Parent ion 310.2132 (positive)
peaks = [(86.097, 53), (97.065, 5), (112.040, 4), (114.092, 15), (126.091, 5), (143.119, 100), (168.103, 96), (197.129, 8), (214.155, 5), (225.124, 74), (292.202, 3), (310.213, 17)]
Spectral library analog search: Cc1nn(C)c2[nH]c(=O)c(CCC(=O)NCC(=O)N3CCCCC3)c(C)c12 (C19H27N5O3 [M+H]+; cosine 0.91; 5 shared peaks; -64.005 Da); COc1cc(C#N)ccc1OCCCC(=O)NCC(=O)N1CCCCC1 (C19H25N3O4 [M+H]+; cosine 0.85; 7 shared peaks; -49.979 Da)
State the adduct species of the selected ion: [M+H]+
Formula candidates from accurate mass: C16H27N3O3 (+2.2 ppm), C14H32NO4P (-3.1 ppm), C11H28ClN7O (+5.0 ppm), C10H28N7O2P (+5.5 ppm), C16H30ClF2N (+7.9 ppm); 14 CHNOPSFCl formulas within 10 ppm
What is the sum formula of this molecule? C16H27N3O3
NEUTRAL_LOSSES: C5H11N (piperidine) to 225.124
Assigned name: 3-(cyclopentylformamido)-N-[2-oxo-2-(piperidin-1-yl)ethyl]propanamide
Proposed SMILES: O=C(CCNC(=O)C1CCCC1)NCC(=O)N1CCCCC1
Which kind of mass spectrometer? Bruker timsTOF Pro 2
Collision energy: 20 eV
Collision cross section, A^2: 181.9
